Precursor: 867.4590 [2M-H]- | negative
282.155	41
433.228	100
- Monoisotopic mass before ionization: 434.2352
- Empirical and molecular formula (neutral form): C22H34N4O3S
- Instrument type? Bruker timsTOF Pro 2
- Energy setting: stepped 20/40/60 eV
- CCS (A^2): 292.7
